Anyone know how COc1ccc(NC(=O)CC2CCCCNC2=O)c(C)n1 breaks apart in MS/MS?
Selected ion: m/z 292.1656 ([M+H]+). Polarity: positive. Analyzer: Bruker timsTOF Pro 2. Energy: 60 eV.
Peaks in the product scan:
strong (>30%): 124.064 126.092 96.069
medium (5-30%): 95.061 98.097 150.043 165.067 122.048 80.051 154.087 81.071 105.046 107.061 84.082 139.087 123.056
CCS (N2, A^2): 168.8
